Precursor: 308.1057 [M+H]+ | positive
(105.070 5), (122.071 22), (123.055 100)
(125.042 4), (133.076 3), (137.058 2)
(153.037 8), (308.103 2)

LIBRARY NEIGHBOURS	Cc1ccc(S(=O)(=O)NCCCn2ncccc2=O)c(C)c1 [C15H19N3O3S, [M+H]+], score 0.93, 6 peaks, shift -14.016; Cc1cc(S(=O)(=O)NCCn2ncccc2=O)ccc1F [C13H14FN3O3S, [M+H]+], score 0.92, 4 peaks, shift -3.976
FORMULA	C14H17N3O3S
GROUPS	sulfonamide; benzene ring
SMILES	Cc1ccc(C)c(S(=O)(=O)NCCn2ncccc2=O)c1
INSTRUMENT	Orbitrap ID-X
COLLISION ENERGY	NCE 30%
